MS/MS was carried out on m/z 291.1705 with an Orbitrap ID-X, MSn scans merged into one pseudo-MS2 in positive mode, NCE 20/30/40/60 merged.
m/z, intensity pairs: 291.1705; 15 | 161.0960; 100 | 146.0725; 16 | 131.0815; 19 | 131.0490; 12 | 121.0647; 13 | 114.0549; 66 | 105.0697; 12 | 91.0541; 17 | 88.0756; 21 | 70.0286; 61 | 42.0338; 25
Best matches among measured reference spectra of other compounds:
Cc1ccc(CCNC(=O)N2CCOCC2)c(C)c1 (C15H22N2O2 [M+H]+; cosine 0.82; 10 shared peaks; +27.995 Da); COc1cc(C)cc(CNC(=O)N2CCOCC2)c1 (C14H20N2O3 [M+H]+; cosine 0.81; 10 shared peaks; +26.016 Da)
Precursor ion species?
[M+H]+
Molecular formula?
C16H22N2O3
Enter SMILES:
C1(CNC(=O)N2CCOCC2)(c2ccccc2OC)CC1
